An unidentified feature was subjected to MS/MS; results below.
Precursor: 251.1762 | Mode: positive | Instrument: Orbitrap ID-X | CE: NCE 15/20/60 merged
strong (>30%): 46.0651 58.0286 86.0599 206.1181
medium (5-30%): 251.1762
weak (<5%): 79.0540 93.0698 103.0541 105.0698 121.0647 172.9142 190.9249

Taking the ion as [M+H]+, the neutral mass is 251.1762 - 1.0073 = 250.1689 Da.
Within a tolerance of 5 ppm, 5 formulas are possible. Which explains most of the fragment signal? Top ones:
C7H22N8S +0.4 ppm, 53%
C11H23FN2O3 -1.4 ppm, 96%
C14H22N2O2 +3.2 ppm, 99%
C12H27O3P -3.4 ppm, 0%
C14H22N2O2 explains the most fragment signal, so it is taken as the formula (+3.2 ppm, 5 rings plus double bonds).
Given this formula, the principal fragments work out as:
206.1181 C12H16NO2+, loss of dimethylamine or ethylamine (C2H7N)
86.0599 C4H8NO+, loss of C10H15NO
58.0286 C2H4NO+, loss of C12H19NO
46.0651 C2H8N+, loss of C12H15NO2
Explained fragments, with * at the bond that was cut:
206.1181 *C(C)c1cccc(OC(=O)N(C)CC)c1
86.0599 *C(=O)N(C)CC
58.0286 *C(=O)N(*)C
Which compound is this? rivastigmine, C14H22N2O2, SMILES CCN(C)C(=O)Oc1cccc(C(C)N(C)C)c1.
